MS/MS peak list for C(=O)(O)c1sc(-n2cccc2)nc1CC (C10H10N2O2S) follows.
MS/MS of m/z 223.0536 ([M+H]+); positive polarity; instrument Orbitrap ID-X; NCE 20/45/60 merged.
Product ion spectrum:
| ProductMz | RA |
| --- | --- |
| 44.9794 | 77 |
| 53.0386 | 24 |
| 58.9950 | 22 |
| 70.9950 | 21 |
| 72.0028 | 48 |
| 85.0107 | 75 |
| 87.0263 | 47 |
| 93.0447 | 508 |
| 110.0060 | 36 |
| 123.0138 | 50 |
| 164.0405 | 230 |
| 179.0639 | 123 |
| 208.0304 | 36 |
| 223.0535 | 1000 |
